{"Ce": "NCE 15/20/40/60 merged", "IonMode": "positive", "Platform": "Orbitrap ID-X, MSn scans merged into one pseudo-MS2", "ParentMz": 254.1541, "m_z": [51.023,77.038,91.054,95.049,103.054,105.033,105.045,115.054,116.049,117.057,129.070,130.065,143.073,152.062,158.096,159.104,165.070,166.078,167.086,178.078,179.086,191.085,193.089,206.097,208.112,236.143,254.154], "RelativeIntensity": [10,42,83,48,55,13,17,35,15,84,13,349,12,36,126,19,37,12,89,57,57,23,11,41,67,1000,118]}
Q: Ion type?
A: [M+H]+
Q: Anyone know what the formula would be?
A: C17H19NO
Q: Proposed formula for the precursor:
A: C17H20NO+
Q: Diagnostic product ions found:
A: 77.038 = phenyl
Q: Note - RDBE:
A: 9
Q: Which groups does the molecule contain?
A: alcohol, secondary amine, benzene ring, pyrrolidine
Q: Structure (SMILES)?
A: OC(c1ccccc1)(c1ccccc1)C1CCCN1
